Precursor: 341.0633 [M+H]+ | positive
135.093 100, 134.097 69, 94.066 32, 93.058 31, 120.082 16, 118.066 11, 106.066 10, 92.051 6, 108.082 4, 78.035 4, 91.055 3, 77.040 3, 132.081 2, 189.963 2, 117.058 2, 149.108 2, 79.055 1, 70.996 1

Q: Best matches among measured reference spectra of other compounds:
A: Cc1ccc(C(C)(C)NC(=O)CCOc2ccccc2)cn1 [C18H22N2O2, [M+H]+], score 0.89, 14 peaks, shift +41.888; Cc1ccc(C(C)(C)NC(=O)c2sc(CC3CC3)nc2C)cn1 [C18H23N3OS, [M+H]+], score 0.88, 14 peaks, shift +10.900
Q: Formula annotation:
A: C14H16N2O4S2
Q: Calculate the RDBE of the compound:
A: 8
Q: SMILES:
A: Cc1ccc(C(C)(C)NS(=O)(=O)c2csc(C(=O)O)c2)cn1
Q: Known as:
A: 4-{[2-(6-methylpyridin-3-yl)propan-2-yl]sulfamoyl}thiophene-2-carboxylic acid
Q: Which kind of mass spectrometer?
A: Bruker timsTOF Pro 2
Q: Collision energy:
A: 60 eV
Q: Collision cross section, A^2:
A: 173.5
